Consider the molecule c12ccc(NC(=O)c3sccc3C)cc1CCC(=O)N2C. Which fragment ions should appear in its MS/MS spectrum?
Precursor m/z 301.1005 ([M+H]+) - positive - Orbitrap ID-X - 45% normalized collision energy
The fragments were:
# over 30%
125.0055 [C6H5OS+]	301.1007 [C16H17N2O2S+]
# 5 to 30%
175.0867 [C10H11N2O+]	203.0816 [C11H11N2O2+]	99.0263 [C5H7S+]	259.0901 [C14H15N2OS+]
# up to 5%
161.0710 [C9H9N2O+]	178.0864	136.0759
